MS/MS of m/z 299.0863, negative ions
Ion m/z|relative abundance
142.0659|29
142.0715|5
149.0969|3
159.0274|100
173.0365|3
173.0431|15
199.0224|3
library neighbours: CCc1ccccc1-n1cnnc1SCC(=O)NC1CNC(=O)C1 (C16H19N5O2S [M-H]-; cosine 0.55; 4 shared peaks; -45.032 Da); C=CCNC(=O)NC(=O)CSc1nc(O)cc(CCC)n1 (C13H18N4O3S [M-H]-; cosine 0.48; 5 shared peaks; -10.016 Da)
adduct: [M-H]-
neutral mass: 300.0932
formula: C16H16N2O2S
smiles: C=CCNC(=O)NC(=O)CSc1ccc2ccccc2c1
instrument: Bruker timsTOF Pro 2
collision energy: 40 eV
ccs: 175.5
